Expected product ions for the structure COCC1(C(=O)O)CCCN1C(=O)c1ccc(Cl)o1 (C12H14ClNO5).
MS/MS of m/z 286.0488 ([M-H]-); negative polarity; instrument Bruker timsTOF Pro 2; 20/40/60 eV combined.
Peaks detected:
82.067 2
91.990 9
98.964 2
174.056 100
210.032 21
286.049 7
CCS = 232.6
